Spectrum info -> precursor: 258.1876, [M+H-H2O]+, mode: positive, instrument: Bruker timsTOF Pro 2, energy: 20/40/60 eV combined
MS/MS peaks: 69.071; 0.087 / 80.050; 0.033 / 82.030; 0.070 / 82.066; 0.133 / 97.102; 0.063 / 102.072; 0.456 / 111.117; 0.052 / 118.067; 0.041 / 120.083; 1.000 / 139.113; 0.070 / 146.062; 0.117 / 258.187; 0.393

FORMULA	C14H26FNO3
SMILES	CCCC(O)(CCC)CC(=O)N1CC(F)CC1CO
